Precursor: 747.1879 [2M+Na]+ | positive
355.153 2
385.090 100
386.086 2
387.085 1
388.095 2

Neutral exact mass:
362.0991
Suggest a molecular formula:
C17H13F3N4O2
MS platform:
Bruker timsTOF Pro 2
CE:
20 eV
CCS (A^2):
270.0
